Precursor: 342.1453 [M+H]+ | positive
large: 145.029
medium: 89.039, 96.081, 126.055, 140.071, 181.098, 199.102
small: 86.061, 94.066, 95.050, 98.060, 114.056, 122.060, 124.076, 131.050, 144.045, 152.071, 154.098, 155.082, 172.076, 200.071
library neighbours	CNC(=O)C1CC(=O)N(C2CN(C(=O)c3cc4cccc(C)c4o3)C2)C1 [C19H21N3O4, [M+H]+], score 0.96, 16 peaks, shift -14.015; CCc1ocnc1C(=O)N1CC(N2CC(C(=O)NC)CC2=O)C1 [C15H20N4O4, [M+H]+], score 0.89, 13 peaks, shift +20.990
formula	C18H19N3O4
fragments	145.029 C9H5O2+; 126.055 C6H8NO2+; 96.081 C6H10N+
rdbe	11
groups	amide; lactam; benzene ring; furan
smiles	CNC(=O)C1CC(=O)N(C2CN(C(=O)c3cc4ccccc4o3)C2)C1
instrument	Bruker timsTOF Pro 2
collision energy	40 eV
ccs	182.4
